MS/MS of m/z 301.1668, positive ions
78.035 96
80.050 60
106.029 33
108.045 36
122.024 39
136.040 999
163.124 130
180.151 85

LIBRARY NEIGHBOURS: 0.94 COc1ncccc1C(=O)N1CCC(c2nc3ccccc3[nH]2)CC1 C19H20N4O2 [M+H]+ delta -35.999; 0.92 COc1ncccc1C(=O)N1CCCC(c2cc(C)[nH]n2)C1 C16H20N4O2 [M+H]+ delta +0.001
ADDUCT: [M+H]+
CANDIDATE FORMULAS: C16H20N4O2 (+3.0 ppm), C12H25FO7 (+3.6 ppm), C10H22F2N4O4 (-4.6 ppm); 25 CHNOPSFCl formulas within 10 ppm
FORMULA: C16H20N4O2
SMILES: COc1ncccc1C(=O)N1CCC(Cc2ncc[nH]2)CC1
INSTRUMENT: Bruker timsTOF Pro 2
COLLISION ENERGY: 40 eV
CCS: 167.2
